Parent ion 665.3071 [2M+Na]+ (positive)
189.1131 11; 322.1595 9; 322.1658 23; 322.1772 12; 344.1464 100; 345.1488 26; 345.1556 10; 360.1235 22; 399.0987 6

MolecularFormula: C17H23NO5
Substructures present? carboxylic acid; amide; methoxy; benzene ring; morpholine
Structure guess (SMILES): C(OC)C1CN(C(=O)Cc2ccc(C(=O)O)cc2)CC(C)(C)O1
Chemical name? 4-{2-[6-(methoxymethyl)-2,2-dimethylmorpholin-4-yl]-2-oxoethyl}benzoic acid
Instrument: Bruker timsTOF Pro 2
Collision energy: 20 eV
CCS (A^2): 251.6
